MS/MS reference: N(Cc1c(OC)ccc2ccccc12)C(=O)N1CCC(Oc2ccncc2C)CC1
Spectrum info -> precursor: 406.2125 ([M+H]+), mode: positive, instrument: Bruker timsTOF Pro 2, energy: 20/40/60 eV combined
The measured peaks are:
84.0814 51 C5H10N+
110.0608 100 C6H8NO+
115.0548 3 C9H7+
139.0875 7 C7H11N2O+
141.0709 33 C11H9+
171.0814 66 C12H11O+
297.1604 40 C18H21N2O2+
406.2133 11 C24H28N3O3+
CCS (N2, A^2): 189.3
